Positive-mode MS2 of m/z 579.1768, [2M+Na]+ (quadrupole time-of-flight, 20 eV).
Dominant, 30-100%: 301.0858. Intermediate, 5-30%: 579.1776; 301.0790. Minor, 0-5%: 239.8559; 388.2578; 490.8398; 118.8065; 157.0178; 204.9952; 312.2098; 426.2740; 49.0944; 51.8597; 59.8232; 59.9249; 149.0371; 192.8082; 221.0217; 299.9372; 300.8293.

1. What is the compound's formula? C10H18N2O5S
2. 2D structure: CN(CC(=O)N1CCC(C)(C(=O)O)C1)S(C)(=O)=O
3. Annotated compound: 3-methyl-1-[2-(N-methylmethanesulfonamido)acetyl]pyrrolidine-3-carboxylic acid
